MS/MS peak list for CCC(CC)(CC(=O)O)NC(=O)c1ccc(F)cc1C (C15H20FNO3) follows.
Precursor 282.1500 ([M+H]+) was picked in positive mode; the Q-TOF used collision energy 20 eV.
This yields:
86.0971:6 109.0451:3 111.0810:8 137.0401:100 154.0666:18
